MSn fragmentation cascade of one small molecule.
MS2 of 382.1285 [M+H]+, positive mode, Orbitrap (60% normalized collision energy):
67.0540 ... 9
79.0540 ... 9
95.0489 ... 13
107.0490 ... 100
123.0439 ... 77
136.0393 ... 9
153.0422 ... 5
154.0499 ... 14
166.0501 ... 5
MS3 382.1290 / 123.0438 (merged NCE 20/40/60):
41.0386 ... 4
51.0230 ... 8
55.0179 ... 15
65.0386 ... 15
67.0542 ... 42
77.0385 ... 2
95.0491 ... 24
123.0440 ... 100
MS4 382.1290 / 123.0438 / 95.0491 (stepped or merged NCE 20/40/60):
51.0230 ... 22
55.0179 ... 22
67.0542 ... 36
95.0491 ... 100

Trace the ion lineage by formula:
C21H20NO6+, minus C14H13NO4 gives C7H7O2+, minus CO gives C6H7O+
{"formula": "C21H19NO6", "smiles": "c1cc(O)cc(CN(Cc2ccccc2O)c2ccc(O)c(C(=O)O)c2)c1O", "name": "Lavendustin A"}
